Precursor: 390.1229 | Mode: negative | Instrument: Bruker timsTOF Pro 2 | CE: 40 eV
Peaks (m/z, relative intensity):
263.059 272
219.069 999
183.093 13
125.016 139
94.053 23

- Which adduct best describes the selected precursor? [M-H]-
- Neutral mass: 391.1299
- What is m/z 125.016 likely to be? C7H6Cl-
- Elemental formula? C19H22ClN3O4
- Moieties: carboxylic acid, amide, benzene ring, morpholine, pyrazole, aryl chloride
- Give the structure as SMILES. c1cccc(Cn2nc(C)c(C(=O)N3CCOC(CC(=O)O)C3)c2C)c1Cl
